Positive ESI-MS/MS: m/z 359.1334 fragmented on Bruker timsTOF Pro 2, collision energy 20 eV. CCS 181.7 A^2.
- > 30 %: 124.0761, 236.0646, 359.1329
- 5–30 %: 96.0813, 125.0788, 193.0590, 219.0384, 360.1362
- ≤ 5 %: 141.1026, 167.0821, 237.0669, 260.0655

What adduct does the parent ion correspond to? [M+H]+. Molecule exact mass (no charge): 358.1253. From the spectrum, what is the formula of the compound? C15H17F3N4O3. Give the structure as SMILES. COc1cc(C(F)(F)F)ncc1NC(=O)NC1CC(=O)N(C2CC2)C1.
